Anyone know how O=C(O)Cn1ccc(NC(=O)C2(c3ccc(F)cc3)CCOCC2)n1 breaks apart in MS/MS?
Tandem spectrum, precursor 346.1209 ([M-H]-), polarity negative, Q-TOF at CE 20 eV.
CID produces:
346.1205; 100.0 C17H17FN3O4-
222.0933; 62.8 C12H13FNO2-
108.0195; 58.3 C4H2N3O-
302.1303; 26.5 C16H17FN3O2-
179.0872; 4.9
247.0887; 4.7
282.1243; 3.4 C16H16N3O2-
Collision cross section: 179.9
